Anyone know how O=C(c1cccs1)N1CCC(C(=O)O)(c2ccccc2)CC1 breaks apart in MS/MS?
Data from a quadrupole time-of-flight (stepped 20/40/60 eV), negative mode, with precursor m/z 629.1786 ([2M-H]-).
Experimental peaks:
82.995 <7%> [C4H3S-]
140.018 <2%> [C6H6NOS-]
186.092 <18%> [C12H12NO-]
270.096 <100%> [C16H16NOS-]
314.086 <57%> [C17H16NO3S-]
